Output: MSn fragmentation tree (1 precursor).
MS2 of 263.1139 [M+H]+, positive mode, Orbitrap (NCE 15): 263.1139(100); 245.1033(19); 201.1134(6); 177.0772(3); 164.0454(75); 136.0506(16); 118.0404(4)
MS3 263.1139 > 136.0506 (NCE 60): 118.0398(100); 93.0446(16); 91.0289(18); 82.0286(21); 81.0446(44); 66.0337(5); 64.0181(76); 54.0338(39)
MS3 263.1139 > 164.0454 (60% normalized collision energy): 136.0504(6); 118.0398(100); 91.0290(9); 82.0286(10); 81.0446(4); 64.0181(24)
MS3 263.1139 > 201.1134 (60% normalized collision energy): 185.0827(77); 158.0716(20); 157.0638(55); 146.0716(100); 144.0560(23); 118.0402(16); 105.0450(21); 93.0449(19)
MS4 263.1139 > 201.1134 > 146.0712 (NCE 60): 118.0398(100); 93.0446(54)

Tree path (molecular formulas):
C12H15N4O3+ -(CH2O3)-> C11H13N4+ -(C3H5N)-> C8H8N3+
Proposed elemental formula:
C12H14N4O3
Structural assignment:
CN(CCCC(=O)O)C(=O)c1ncnc2[nH]ccc12
